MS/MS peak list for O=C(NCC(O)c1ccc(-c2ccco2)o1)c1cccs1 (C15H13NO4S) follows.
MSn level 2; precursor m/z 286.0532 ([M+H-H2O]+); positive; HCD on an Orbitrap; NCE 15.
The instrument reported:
110.9898 | 100
152.0164 | 6
158.0600 | 10
159.0440 | 3
161.0233 | 4
190.0321 | 2
202.0498 | 4
218.0273 | 2
286.0534 | 13
